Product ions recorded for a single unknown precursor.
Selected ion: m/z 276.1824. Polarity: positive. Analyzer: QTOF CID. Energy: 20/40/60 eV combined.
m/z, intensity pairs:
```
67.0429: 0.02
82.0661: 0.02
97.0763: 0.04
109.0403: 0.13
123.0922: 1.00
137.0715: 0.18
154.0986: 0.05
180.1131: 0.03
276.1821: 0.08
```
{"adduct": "[M+H]+", "formula": "C14H21N5O", "smiles": "CCn1ncc(C(=O)NC(C)c2c(C)n[nH]c2C)c1C"}
